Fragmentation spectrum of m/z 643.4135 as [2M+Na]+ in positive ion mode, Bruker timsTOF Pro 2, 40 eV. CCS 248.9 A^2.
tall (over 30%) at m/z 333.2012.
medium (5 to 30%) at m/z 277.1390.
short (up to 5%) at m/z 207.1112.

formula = C14H26N6O2
fragments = 333.2012 C14H26N6NaO2+, 277.1390 C10H18N6NaO2+, 207.1112 C9H16N2NaO2+
smiles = CNC(=O)CC1(O)CCCN(Cc2nnnn2C(C)(C)C)C1
name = 2-{1-[(1-tert-butyl-1H-1,2,3,4-tetrazol-5-yl)methyl]-3-hydroxypiperidin-3-yl}-N-methylacetamide
